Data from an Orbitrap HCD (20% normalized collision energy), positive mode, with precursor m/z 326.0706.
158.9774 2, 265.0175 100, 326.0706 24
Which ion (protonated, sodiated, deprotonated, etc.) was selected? [M+H]+. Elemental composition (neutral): C16H17Cl2NO2. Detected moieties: alcohol; secondary amine; benzene ring; aryl chloride. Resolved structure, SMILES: OCCNCc1cccc(OCc2ccc(Cl)cc2Cl)c1.
